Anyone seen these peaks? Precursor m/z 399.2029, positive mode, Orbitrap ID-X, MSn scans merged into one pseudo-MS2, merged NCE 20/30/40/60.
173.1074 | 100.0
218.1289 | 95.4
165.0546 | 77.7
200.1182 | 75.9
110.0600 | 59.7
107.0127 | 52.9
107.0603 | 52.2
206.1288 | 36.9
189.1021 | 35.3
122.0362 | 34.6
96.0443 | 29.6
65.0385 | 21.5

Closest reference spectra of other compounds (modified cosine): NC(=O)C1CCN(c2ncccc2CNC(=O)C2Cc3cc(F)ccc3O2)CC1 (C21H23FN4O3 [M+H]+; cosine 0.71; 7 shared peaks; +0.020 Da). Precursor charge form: [M+H]+. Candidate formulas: C21H26N4O4 (+0.5 ppm), C18H27FN4O5 (-2.3 ppm), C18H33ClF2N2OS (-3.5 ppm), C20H30O8 (+3.9 ppm), C18H32F2O5S (+4.5 ppm); 44 CHNOPSFCl formulas within 5 ppm. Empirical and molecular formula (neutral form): C21H26N4O4. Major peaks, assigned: 218.1289 C12H16N3O+; 206.1288 C11H16N3O+; 200.1182 C12H14N3+; 189.1021 C11H13N2O+; 173.1074 C11H13N2+; 165.0546 C9H9O3+; 110.0600 C6H8NO+; 107.0603 C6H7N2+. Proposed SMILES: COc1cccc(OC)c1C(=O)NCc1cccnc1N1CCC(C(N)=O)CC1.
